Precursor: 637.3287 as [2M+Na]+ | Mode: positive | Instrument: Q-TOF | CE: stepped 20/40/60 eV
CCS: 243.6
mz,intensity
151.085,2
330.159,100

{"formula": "C16H22FN3O2", "smiles": "c1(CCCNC(=O)N2CCCC2C(=O)NC)cccc(F)c1"}
